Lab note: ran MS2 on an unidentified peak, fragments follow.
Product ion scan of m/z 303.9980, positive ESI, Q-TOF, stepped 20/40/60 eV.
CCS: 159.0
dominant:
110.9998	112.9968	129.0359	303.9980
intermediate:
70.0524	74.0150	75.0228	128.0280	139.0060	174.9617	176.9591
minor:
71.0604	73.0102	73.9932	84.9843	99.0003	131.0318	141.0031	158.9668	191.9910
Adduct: [M+H]+
Formula: C10H10ClN3O2S2
Smiles: CCc1nnc(NS(=O)(=O)c2ccccc2Cl)s1
